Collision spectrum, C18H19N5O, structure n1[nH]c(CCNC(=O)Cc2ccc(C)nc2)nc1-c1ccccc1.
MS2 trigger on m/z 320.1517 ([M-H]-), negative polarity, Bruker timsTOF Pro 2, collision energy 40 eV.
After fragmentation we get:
157.0643 (8.9) 158.0730 (72.9)(C9H8N3-) 187.0994 (100.0)(C10H11N4-)
